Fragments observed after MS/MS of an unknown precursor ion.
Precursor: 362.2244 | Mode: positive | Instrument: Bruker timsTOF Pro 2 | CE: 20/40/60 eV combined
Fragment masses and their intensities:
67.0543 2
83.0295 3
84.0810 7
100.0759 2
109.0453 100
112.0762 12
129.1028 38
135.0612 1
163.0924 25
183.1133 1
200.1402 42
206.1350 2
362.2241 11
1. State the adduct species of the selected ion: [M+H]+
2. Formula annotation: C20H28FN3O2
3. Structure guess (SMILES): CC(NC(c1ccc(F)cc1)C1CCC1)C(=O)N1CCCC(C(N)=O)C1
